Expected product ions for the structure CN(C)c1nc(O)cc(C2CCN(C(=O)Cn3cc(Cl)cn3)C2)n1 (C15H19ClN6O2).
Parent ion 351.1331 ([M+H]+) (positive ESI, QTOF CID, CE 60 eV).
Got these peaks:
strong (>30%): 115.0066 [C4H4ClN2+]
medium (5-30%): 94.0658 [C6H8N+] 106.0663 110.0613 [C6H8NO+] 122.0613 134.0615 [C8H8NO+] 178.0984 180.1139 [C9H14N3O+]
Collision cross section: 171.8
